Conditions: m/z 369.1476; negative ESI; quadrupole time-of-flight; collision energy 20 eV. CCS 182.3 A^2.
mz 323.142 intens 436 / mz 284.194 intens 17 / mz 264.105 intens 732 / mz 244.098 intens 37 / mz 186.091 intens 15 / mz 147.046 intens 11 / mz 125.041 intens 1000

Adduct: [M+HCOO]-
Neutral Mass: 324.1485
Formula: C16H21FN2O4
Precursor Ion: C17H22FN2O6-
Rdbe: 7
Smiles: C1N(C(=O)COc2cc(C)ccc2F)CCCC1(O)CC(N)=O
Name: 2-{1-[2-(2-fluoro-5-methylphenoxy)acetyl]-3-hydroxypiperidin-3-yl}acetamide
